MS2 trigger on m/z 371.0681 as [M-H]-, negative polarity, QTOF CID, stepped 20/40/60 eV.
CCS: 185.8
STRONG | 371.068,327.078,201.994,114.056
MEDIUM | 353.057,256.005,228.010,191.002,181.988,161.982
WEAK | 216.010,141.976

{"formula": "C16H15F3N2O3S", "smiles": "O=C(O)C1CCCN1C(=O)CCc1nc2cc(C(F)(F)F)ccc2s1", "name": "1-{3-[5-(trifluoromethyl)-1,3-benzothiazol-2-yl]propanoyl}pyrrolidine-2-carboxylic acid"}
